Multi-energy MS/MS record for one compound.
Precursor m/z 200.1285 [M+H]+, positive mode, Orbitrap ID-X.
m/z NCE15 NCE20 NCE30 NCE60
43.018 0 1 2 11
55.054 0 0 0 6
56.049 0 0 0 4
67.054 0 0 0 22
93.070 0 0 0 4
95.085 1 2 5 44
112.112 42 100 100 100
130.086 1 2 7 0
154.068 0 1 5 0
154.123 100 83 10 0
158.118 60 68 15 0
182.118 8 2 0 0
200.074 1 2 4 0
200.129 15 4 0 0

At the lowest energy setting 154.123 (C9H16NO+) is the base peak; at the highest, 112.112 (C7H14N+) is.
1. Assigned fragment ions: 158.118 C8H16NO2+, 154.123 C9H16NO+, 112.112 C7H14N+, 95.085 C7H11+, 67.054 C5H7+, 43.018 C2H3O+
2. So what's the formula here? C10H17NO3
3. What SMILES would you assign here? CC(=O)NC1(C(=O)O)CCCCCC1
